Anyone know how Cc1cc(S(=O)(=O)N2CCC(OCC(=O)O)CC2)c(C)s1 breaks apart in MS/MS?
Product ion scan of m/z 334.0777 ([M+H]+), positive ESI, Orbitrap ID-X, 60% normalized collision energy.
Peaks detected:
strong (>30%): 67.0539 [C5H7+] 95.0488 [C6H7O+] 111.0259 [C6H7S+] 127.0209
medium (5-30%): 44.9791 58.9947 65.0382 [C5H5+] 70.9946 78.0460 [C6H6+] 82.0648 [C5H8N+] 84.0804 [C5H10N+] 174.9882 [C6H7O2S2+]
weak (<5%): 55.0539 [C4H7+] 99.0259 [C5H7S+]
